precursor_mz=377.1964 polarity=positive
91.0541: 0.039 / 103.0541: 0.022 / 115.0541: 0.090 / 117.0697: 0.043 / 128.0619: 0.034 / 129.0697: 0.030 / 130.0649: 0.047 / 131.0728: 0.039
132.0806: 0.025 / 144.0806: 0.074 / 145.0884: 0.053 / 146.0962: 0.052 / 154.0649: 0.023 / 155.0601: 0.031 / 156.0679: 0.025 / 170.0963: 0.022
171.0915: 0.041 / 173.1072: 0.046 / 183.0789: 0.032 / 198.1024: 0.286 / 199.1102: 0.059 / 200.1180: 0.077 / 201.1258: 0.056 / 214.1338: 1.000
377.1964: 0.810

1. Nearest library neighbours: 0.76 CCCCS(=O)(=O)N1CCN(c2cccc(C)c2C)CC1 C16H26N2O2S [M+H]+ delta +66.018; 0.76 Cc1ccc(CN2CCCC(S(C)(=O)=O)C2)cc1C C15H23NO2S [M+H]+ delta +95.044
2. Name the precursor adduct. [M+H]+
3. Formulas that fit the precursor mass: C17H25ClN8 (+0.1 ppm), C12H30FN4O6P (+1.1 ppm), C22H24N4O2 (-2.1 ppm), C15H29F4N2O2P (-3.1 ppm), C14H31ClF2N4OS (+4.3 ppm); 35 CHNOPSFCl formulas within 5 ppm
4. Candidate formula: C22H24N4O2
5. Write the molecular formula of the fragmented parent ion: C22H25N4O2+
6. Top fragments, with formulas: 214.1338 C13H16N3+, 200.1180 C12H14N3+, 198.1024 C12H12N3+
7. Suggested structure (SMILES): CC(=O)c1cccc(NC(=O)Cn2cc(-c3ccc(C)cc3)c(N(C)C)n2)c1
8. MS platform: Orbitrap ID-X, MSn scans merged into one pseudo-MS2
9. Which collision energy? stepped or merged NCE 20/40/45/60
